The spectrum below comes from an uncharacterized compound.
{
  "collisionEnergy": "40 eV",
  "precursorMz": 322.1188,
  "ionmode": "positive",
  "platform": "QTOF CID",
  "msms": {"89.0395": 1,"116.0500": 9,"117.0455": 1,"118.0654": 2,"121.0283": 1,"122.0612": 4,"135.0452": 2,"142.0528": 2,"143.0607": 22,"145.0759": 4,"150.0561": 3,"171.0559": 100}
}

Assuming [M+H]+, what neutral mass results? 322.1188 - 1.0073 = 321.1115 Da.
Candidates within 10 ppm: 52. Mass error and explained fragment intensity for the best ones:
C18H15N3O3 +0.6 ppm, 100%
C11H15N9OS -1.6 ppm, 100%
C15H16FN3O4 -3.0 ppm, 100%
C13H16ClN7O +3.2 ppm, 100%
C12H16N7O2P +3.8 ppm, 100%
Coverage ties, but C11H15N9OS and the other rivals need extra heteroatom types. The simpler C18H15N3O3 is right (+0.6 ppm; RDBE 13).
Explained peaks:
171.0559 C10H7N2O+, loss of C8H9NO2
145.0759 C9H9N2+, loss of C9H7NO3
143.0607 C9H7N2+, loss of C9H9NO3
122.0612 C7H8NO+, loss of C11H8N2O2
116.0500 C8H6N+, loss of C10H10N2O3
Likely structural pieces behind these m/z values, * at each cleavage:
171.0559 *C(=O)c1ccc(-n2cccn2)cc1
145.0759 *c1ccc(-n2cccn2)cc1
143.0607 *c1ccc(-n2cccn2)cc1
The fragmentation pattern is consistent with c1(NC(=O)c2ccc(-n3cccn3)cc2)ccc(C(=O)OC)cc1, formula C18H15N3O3.
